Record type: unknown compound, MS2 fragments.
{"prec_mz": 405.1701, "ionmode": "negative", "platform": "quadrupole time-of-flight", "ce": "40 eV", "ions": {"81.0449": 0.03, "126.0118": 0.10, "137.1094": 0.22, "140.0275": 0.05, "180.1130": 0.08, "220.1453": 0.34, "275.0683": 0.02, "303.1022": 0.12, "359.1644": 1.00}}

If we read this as [M+HCOO]-, the neutral should be 405.1701 - 44.9982 = 360.1719 Da.
Mass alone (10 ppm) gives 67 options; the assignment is C19H25ClN4O, error +0.6 ppm, RDBE 9.
So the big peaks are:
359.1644 C19H24ClN4O-, loss of formic acid from the adduct (CH2O2)
303.1022 C15H16ClN4O-, loss of C5H10O2
220.1453 C12H18N3O-, loss of C8H8ClNO2
180.1130 C9H14N3O-, loss of C11H12ClNO2
140.0275 C7H7ClN-, loss of C13H19N3O3
137.1094 C8H13N2-, loss of C12H13ClN2O3
126.0118 C6H5ClN-, loss of C14H21N3O3
Bond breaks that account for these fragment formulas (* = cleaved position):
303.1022 *n1cc(C(=O)NC2CCN(c3ccc(Cl)cc3)C2)c(C)n1
180.1130 *NC(=O)c1cn(C(C)(C)C)nc1C
137.1094 *c1cn(C(C)(C)C)nc1C
126.0118 *N(*)c1ccc(Cl)cc1
The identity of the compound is Cc1nn(C(C)(C)C)cc1C(=O)NC1CCN(c2ccc(Cl)cc2)C1, formula C19H25ClN4O.
